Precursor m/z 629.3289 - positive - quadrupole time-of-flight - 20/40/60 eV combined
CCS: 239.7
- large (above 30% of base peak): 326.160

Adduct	[2M+Na]+
Formula	C15H21N5O2
